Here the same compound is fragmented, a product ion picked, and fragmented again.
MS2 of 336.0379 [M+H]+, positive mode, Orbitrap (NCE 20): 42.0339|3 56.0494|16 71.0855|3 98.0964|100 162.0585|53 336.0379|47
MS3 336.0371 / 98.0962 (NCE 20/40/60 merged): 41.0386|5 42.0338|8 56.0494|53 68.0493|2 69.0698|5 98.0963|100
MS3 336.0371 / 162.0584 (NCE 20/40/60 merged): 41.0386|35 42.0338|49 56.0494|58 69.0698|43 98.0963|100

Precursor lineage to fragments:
C11H19BrN3O2S+, minus C5H7BrN2O2S gives C6H12N+
C11H19BrN3O2S+, minus C5H7BrN2 gives C6H12NO2S+
FORMULA: C11H18BrN3O2S
SMILES: Cc1nn(S(=O)(=O)N2CCC(C)CC2)c(C)c1Br
